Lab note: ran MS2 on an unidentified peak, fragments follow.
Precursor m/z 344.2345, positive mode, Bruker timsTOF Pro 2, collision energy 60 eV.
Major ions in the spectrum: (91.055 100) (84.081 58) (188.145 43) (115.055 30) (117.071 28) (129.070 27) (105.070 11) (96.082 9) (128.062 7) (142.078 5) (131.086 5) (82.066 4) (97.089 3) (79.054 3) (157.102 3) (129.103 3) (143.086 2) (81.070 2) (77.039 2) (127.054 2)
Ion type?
[M+H]+
What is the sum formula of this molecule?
C20H29N3O2
SMILES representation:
O=C(CN1CCCCC1Cc1ccccc1)NCC(=O)N1CCCC1
